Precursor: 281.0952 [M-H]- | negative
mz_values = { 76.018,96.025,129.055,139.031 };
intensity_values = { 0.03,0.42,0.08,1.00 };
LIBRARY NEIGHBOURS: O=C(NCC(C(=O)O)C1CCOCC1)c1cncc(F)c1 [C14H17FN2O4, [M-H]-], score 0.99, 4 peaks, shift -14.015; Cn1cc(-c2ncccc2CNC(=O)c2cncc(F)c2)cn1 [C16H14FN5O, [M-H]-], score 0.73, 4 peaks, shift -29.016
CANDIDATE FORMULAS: C14H11FN6 (-1.6 ppm), C13H15FN2O4 (+3.2 ppm), C11H12F2N6O (-5.6 ppm), C8H16ClFN6O2 (+6.2 ppm), C7H16FN6O3P (+6.8 ppm); 30 CHNOPSFCl formulas within 10 ppm
FORMULA: C13H15FN2O4
GROUPS: carboxylic acid, amide, pyridine, aryl fluoride
SMILES: c1(F)cncc(C(=O)NCC2(C(=O)O)CCOCC2)c1
INSTRUMENT: Bruker timsTOF Pro 2
COLLISION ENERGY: 40 eV
CCS: 163.0
